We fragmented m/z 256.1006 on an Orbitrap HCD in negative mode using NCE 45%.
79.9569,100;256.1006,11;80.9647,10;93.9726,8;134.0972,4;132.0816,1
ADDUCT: [M-H]-
CANDIDATE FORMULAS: C7H20ClN5OS (+0.7 ppm), C13H12FN5 (+0.8 ppm), C9H17F2NO5 (+1.5 ppm), C10H21F2NS2 (-1.8 ppm), C12H19NO3S (-2.7 ppm); 7 CHNOPSFCl formulas within 5 ppm
FORMULA: C12H19NO3S
CLASS: Benzenoids > Benzene and substituted derivatives > Toluenes
SMILES: CCN(CCCS(=O)(=O)O)c1cccc(C)c1
